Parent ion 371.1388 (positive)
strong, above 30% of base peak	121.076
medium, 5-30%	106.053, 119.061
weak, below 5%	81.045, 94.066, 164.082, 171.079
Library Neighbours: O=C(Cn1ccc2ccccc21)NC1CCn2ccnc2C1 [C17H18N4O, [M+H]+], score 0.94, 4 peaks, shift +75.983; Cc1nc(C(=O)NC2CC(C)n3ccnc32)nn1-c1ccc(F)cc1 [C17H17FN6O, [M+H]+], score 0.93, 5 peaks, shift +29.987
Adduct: [M+H]+
Candidate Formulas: C18H19ClN6O (+1.7 ppm), C13H19FN8O2S (-5.5 ppm), C11H24ClN6O4P (+8.1 ppm); 107 CHNOPSFCl formulas within 10 ppm
Formula: C18H19ClN6O
Fragments: 164.082 C8H10N3O+; 121.076 C7H9N2+; 119.061 C7H7N2+; 106.053 C6H6N2+; 81.045 C4H5N2+
Rdbe: 12
Groups: amide; pyridine; imidazole; pyrazole; aryl chloride
Smiles: n12ccnc1CC(NC(=O)c1nc(-n3nc(C)cc3C)ccc1Cl)CC2
Instrument: Bruker timsTOF Pro 2
Collision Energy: 60 eV
Ccs: 189.3
